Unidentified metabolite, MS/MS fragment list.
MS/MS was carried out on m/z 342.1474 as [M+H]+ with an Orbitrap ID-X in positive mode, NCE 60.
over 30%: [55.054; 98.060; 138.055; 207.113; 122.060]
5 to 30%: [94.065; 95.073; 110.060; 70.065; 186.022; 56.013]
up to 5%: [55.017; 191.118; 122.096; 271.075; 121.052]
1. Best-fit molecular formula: C15H23N3O4S
2. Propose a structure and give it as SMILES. C1CCN(C(=O)c2cc(S(=O)(=O)N3CCOCC3)c(C)n2C)C1
3. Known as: 4-{[1,2-DIMETHYL-5-(PYRROLIDINE-1-CARBONYL)-1H-PYRROL-3-YL]SULFONYL}MORPHOLINE
